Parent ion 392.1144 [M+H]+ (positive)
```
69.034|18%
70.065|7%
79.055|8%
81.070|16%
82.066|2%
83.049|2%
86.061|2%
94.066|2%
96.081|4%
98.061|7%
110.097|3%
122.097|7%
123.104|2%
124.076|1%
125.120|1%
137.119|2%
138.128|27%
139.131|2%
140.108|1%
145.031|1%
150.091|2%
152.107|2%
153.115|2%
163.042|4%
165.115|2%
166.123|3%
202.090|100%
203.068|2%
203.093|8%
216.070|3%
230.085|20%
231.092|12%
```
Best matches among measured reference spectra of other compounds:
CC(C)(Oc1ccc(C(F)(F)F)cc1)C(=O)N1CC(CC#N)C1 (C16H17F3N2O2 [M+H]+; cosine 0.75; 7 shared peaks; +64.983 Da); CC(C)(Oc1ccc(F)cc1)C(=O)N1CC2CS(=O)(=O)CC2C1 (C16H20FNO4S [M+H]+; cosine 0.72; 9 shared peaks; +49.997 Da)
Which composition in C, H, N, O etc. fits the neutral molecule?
C17H20F3NO4S
Which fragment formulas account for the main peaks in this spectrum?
230.085 C10H16NO3S+; 202.090 C9H16NO2S+; 138.128 C9H16N+
Which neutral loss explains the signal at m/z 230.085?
C7H5F3O
Candidate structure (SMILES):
CC(C)(Oc1ccc(C(F)(F)F)cc1)C(=O)N1CC(C2CS(=O)(=O)C2)C1
Instrument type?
Bruker timsTOF Pro 2
Energy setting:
40 eV
CCS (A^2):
191.6
